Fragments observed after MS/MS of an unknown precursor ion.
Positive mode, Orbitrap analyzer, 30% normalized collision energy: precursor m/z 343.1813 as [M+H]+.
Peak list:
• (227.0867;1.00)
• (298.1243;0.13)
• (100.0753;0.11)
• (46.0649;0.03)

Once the [M+H]+ adduct is accounted for, M = 343.1813 - 1.0073 = 342.1740 Da.
23 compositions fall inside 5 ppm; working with C20H23FN2O2 (-1.0 ppm; RDBE 10).
With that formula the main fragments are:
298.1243 C18H17FNO2+, loss of dimethylamine or ethylamine (C2H7N)
227.0867 C15H12FO+, loss of C5H12N2O
100.0753 C5H10NO+, loss of C15H14FNO
46.0649 C2H8N+, loss of C18H16FNO2
Structural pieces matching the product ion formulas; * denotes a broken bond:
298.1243 *C(=O)CCNC(=O)c1ccc(-c2ccc(C)c(C)c2)cc1F
227.0867 *C(=O)c1ccc(-c2ccc(C)c(C)c2)cc1F
100.0753 *CCC(=O)N(C)C
The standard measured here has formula C20H23FN2O2 and structure Cc1ccc(-c2ccc(C(=O)NCCC(=O)N(C)C)c(F)c2)cc1C.
